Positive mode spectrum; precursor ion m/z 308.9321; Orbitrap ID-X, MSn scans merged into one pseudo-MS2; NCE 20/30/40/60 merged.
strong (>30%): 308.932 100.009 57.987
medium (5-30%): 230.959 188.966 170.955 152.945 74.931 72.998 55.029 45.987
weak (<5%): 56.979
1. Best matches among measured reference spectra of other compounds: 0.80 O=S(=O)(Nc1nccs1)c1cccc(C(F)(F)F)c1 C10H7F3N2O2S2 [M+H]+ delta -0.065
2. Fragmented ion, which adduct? [M+H]+
3. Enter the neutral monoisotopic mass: 307.9248
4. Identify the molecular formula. C9H6Cl2N2O2S2
5. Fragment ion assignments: 100.009 C3H4N2S+
6. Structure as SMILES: O=S(=O)(Nc1nccs1)c1cc(Cl)ccc1Cl
7. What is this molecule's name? 2,5-dichloro-N-(1,3-thiazol-2-yl)benzenesulfonamide
